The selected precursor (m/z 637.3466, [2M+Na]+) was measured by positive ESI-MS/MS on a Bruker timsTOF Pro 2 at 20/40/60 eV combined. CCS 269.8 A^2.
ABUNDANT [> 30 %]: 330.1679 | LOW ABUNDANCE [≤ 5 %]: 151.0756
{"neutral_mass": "307.1784", "formula": "C17H25NO4", "name": "N-(1-cyclopropylethyl)-N-[(2,4-dimethoxyphenyl)methyl]-2-methoxyacetamide", "smiles": "c1(OC)cc(OC)ccc1CN(C(=O)COC)C(C)C1CC1"}
